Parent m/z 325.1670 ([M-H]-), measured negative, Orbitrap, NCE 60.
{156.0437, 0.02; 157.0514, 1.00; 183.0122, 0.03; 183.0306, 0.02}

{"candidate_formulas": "C18H22N4O2 (0.0 ppm), C14H27FO7 (+0.6 ppm), C15H31FO2S2 (-2.1 ppm), C11H19FN10O (+4.7 ppm); 17 CHNOPSFCl formulas within 5 ppm", "formula": "C18H22N4O2", "fragments": "157.0514 C8H5N4-", "smiles": "CCn1c(NC(=O)CCC2CCOCC2)nc2cc(C#N)ccc21"}
